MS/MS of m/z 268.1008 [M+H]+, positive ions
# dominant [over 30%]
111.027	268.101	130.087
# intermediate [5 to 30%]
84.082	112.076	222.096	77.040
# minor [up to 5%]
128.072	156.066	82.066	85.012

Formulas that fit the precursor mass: C11H11F2N5O (+1.3 ppm), C13H17NO3S (+2.3 ppm), C8H12F3N5O2 (-2.9 ppm), C7H18N5O2PS (+6.1 ppm), C10H15F2NO5 (+6.3 ppm); 16 CHNOPSFCl formulas within 10 ppm
Which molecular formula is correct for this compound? C13H17NO3S
Main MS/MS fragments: 222.096 C12H16NOS+; 130.087 C6H12NO2+; 112.076 C6H10NO+; 111.027 C6H7S+; 84.082 C5H10N+; 77.040 C6H5+
Annotation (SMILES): CC(C(=O)N1CCC(C)(C(=O)O)C1)c1cccs1
MS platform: Bruker timsTOF Pro 2
Collision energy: stepped 20/40/60 eV
Collision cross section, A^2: 157.1
